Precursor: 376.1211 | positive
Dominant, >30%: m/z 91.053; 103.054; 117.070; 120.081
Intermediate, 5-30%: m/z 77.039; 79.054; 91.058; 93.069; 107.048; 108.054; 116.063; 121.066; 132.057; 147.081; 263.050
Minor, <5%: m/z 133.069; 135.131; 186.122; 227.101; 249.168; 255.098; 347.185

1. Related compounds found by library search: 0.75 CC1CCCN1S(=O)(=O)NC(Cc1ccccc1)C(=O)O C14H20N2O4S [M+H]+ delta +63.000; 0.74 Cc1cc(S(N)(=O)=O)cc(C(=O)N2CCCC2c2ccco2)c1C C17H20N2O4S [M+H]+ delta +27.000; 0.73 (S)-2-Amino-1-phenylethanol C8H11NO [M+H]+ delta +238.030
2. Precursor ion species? [M+H]+
3. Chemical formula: C19H21NO5S
4. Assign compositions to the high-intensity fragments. 147.081 C10H11O+; 120.081 C8H10N+; 117.070 C9H9+; 116.063 C9H8+; 107.048 C7H7O+; 103.054 C8H7+; 91.053 C7H7+; 77.039 C6H5+
5. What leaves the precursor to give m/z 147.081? C9H11NO4S
6. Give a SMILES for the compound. CC1(C)Cc2cc(S(=O)(=O)NC(Cc3ccccc3)C(=O)O)ccc2O1
7. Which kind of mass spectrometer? Bruker timsTOF Pro 2
8. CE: 60 eV
9. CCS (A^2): 192.8
